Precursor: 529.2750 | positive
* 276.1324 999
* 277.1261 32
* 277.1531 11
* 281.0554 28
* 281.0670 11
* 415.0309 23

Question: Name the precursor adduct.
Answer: [2M+Na]+
Question: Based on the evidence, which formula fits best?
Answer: C12H19N3O3
Question: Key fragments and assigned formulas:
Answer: 276.1324 C12H19N3NaO3+
Question: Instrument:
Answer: Bruker timsTOF Pro 2
Question: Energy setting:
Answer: 40 eV
Question: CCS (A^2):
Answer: 220.3
